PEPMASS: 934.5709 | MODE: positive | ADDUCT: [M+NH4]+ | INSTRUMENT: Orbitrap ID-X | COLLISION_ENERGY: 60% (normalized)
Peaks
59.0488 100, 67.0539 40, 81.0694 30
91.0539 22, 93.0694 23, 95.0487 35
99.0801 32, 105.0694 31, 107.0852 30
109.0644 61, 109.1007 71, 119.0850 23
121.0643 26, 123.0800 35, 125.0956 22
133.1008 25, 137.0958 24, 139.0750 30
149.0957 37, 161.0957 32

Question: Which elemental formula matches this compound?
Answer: C47H80O17
Question: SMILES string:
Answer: COC1CC(OC2CC(C3OC(C)(O)C(C)CC3C)OC2C2(C)CCC(C3(C)CCC4(CC(O)C(C)C(C(C)C5OC(O)(CC(=O)O)C(C)C(OC)C5OC)O4)O3)O2)OC(C)C1OC
